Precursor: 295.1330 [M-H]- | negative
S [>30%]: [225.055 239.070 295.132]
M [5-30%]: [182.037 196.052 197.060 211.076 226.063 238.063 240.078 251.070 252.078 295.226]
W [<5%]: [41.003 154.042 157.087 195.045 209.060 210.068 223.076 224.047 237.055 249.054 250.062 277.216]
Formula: C19H20O3
Fragments: 240.078 C15H12O3-; 239.070 C15H11O3-; 225.055 C14H9O3-; 211.076 C14H11O2-; 197.060 C13H9O2-
Smiles: CC(C)=CCc1c(O)cc2oc3cc(C)cc(O)c3c2c1C
Instrument: Orbitrap ID-X, MSn scans merged into one pseudo-MS2
Collision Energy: NCE 20/40/45/60 merged
